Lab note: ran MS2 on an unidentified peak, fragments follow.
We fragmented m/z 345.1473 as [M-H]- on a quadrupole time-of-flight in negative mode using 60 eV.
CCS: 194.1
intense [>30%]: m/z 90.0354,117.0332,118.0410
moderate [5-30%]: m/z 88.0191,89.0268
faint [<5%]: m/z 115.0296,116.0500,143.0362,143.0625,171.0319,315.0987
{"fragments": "118.0410 C6H4N3-", "formula": "C19H18N6O", "smiles": "CCc1c(NC(=O)c2ccc3[nH]nnc3c2)cnn1-c1ccccc1C"}
